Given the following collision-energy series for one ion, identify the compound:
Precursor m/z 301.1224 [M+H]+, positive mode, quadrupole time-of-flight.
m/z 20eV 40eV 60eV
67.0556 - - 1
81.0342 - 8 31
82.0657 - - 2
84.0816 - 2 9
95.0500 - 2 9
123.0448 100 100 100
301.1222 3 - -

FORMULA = C13H20N2O4S
SMILES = Cc1cc(C(=O)NC2CCN(S(C)(=O)=O)CC2)c(C)o1
